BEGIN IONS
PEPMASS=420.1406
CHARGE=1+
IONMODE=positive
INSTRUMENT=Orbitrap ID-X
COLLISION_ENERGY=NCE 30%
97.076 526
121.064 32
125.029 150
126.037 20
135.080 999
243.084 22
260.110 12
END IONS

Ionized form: [M+H]+. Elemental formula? C20H25N3O3S2. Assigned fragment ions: 135.080 C9H11O+; 125.029 C6H7NS+; 121.064 C8H9O+; 97.076 C5H9N2+. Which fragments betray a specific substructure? 121.064 = methoxybenzyl. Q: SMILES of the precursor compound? COc1ccc(CCS(=O)(=O)NCC(c2ccsc2)n2nc(C)cc2C)cc1.
